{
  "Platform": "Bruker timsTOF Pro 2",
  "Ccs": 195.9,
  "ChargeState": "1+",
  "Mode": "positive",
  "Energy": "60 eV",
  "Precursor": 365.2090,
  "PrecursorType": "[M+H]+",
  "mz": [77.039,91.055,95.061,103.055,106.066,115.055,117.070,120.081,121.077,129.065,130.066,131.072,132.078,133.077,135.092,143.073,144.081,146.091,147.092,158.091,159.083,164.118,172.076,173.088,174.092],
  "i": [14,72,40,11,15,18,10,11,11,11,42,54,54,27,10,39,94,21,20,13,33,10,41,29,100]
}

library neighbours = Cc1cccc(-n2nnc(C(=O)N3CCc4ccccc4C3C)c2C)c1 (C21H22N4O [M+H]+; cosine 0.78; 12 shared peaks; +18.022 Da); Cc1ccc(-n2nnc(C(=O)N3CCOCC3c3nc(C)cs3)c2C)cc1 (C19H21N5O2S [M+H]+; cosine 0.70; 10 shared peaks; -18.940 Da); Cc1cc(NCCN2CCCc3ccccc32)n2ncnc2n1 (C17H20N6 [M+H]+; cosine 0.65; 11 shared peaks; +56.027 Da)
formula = C20H24N6O
fragments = 147.092 C9H11N2+, 133.077 C8H9N2+, 131.072 C9H9N+, 130.066 C9H8N+, 106.066 C7H8N+, 95.061 C5H7N2+, 91.055 C7H7+, 77.039 C6H5+
diagnostic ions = 77.039 = phenyl
smiles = n1(-c2cccc(C)c2)nnc(C(=O)N2CCCC(c3cc(C)n[nH]3)C2)c1C
name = 1-[5-methyl-1-(3-methylphenyl)-1H-1,2,3-triazole-4-carbonyl]-3-(3-methyl-1H-pyrazol-5-yl)piperidine
